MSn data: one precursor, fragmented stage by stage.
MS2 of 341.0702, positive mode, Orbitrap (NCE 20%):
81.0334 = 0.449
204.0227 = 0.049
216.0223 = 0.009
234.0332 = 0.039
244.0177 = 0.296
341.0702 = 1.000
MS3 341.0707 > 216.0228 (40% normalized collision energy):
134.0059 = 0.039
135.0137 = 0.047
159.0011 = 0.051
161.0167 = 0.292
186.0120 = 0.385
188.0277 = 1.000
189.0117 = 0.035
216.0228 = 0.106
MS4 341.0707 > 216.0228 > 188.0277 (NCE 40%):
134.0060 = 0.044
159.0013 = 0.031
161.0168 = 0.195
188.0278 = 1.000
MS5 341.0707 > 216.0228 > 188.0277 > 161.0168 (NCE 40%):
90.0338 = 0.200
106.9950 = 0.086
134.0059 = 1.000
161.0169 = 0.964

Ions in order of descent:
C16H13N4O3S+ -(C6H7NO2)-> C10H6N3OS+ -(CO)-> C9H6N3S+ -(CHN)-> C8H5N2S+
adduct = [M+H]+
formula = C16H12N4O3S
smiles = O=C(Cn1cnc2c(sc3ncccc32)c1=O)NCc1ccco1
